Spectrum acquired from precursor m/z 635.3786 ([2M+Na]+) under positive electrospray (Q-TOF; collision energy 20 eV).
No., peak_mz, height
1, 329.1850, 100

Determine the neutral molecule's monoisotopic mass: 306.1943
Neutral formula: C17H26N2O3
